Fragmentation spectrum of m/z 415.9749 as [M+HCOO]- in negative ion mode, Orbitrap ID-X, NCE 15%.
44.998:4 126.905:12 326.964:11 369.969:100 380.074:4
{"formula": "C9H11FIN3O4", "precursor_ion": "C10H12FIN3O6-", "fragments": "369.969 C9H10FIN3O4-, 326.964 C8H9FIN2O3-, 126.905 I-", "neutral_losses": "CH2O2 (formic acid from the adduct) to 369.969", "diagnostic_ions": "126.905 = iodide", "smiles": "Nc1nc(=O)n(C2OC(CO)C(O)C2F)cc1I", "name": "Fiacitabine"}
